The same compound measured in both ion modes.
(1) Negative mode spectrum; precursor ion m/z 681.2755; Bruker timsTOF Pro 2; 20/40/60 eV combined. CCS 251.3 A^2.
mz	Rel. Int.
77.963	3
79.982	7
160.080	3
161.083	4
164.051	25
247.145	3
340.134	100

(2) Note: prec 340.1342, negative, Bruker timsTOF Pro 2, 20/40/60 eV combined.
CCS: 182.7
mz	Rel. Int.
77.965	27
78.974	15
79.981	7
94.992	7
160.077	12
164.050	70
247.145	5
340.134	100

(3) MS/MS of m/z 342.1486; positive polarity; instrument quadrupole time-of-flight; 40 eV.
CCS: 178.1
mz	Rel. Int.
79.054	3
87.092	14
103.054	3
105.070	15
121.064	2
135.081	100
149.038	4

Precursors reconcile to 341.1414 from 681.2755 as [2M-H]-, 341.1415 from 340.1342 as [M-H]-, 341.1413 from 342.1486 as [M+H]+.
1. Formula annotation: C15H23N3O4S
2. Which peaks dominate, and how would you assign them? from the [M-H]- precursor, 164.050 C4H10N3O2S-; 160.077 C10H10NO-; 94.992 H3N2O2S-; 78.974 HNO2S-; 77.965 NO2S-
3. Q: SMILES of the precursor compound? COc1ccccc1C(C)CC(=O)N1CCN(S(N)(=O)=O)CC1
